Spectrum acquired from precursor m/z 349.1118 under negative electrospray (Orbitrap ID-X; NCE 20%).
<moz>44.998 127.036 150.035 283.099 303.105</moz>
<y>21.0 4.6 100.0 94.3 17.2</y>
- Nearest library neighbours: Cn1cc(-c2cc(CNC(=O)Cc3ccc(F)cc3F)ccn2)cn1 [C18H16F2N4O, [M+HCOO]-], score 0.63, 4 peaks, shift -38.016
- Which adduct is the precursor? [M+HCOO]-
- State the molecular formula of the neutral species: C15H14F2N4O
- Present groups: amide; benzene ring; aryl fluoride
- In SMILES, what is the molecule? O=C(Cc1ccc(F)cc1F)NC1CN(c2cnccn2)C1
- Structure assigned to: 2-(2,4-difluorophenyl)-N-[1-(pyrazin-2-yl)azetidin-3-yl]acetamide
